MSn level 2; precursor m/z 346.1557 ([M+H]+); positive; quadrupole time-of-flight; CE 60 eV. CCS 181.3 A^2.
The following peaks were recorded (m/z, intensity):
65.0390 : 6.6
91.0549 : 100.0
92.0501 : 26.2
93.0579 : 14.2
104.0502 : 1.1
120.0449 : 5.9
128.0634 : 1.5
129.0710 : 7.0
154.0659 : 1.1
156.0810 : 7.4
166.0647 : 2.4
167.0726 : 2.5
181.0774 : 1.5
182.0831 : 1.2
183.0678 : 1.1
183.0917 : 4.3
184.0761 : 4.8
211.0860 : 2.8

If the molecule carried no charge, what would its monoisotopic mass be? 345.1477. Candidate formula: C21H19N3O2. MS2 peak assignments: 183.0917 C12H11N2+, 120.0449 C7H6NO+, 93.0579 C6H7N+, 92.0501 C6H6N+, 91.0549 C7H7+. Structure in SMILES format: O=C(Cc1cccnc1)Nc1cccc(C(=O)NCc2ccccc2)c1.
